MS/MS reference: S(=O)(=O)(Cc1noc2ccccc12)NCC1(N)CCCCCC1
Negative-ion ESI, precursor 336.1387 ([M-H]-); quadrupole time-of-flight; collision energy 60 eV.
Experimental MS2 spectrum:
{64.9694, 4} | {90.0340, 14} | {93.0358, 3} | {106.0422, 8} | {118.0290, 100} | {120.0450, 3}
